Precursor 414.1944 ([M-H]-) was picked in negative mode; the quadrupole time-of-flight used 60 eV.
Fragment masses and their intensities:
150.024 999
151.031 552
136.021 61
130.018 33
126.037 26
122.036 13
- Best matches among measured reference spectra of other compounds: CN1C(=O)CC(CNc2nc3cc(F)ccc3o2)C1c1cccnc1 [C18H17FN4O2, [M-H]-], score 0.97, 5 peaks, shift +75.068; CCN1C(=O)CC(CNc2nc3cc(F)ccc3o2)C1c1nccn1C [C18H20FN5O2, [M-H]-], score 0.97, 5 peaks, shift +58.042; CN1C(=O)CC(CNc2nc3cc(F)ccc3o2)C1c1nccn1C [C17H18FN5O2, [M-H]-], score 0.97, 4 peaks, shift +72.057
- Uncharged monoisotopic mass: 415.2020
- What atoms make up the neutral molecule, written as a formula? C21H26FN5O3
- Fragment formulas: 151.031 C7H4FN2O-; 136.021 C7H3FNO-
- Propose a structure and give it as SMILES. Fc1ccc2oc(NCC3CC(=O)N(CCOC)C3c3cnn(C(C)C)c3)nc2c1
